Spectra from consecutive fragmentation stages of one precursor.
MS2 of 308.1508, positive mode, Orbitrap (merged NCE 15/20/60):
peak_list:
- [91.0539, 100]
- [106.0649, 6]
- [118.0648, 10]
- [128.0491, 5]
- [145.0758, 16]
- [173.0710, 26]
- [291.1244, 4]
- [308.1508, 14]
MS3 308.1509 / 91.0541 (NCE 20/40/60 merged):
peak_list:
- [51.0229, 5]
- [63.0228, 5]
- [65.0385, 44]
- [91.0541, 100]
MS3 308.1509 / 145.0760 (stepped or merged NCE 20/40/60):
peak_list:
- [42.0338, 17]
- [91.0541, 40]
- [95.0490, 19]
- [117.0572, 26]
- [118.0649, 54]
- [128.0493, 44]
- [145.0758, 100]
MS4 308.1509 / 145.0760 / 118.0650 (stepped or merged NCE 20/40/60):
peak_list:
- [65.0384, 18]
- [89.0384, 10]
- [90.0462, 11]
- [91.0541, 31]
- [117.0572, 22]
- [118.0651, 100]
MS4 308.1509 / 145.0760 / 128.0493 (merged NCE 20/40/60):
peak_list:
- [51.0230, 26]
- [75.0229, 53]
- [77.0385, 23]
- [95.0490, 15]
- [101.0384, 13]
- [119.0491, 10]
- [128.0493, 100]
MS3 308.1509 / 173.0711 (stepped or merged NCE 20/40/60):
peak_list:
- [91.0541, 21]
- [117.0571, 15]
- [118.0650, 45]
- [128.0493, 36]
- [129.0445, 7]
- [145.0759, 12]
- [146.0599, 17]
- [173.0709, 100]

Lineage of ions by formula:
C17H18N5O+, minus C10H11N5O gives C7H7+
Question: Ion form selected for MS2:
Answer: [M+H]+
Question: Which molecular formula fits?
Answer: C17H17N5O
Question: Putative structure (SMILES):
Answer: Nc1c(C(=O)NCc2ccccc2)nnn1Cc1ccccc1
Question: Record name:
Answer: 5-Amino-N,1-dibenzyl-1H-1,2,3-triazole-4-carboxamide
